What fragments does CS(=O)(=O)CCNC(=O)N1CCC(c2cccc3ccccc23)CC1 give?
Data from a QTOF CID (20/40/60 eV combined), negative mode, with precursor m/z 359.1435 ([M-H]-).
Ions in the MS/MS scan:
Big peaks, over 30%: [93.0018 [C2H5O2S-]]
Mid-size peaks, 5 to 30%: [359.1451 [C19H23N2O3S-] / 78.9859 [CH3O2S-] / 77.9782 [CH2O2S-]]
Small peaks, up to 5%: [63.9625 [O2S-]]
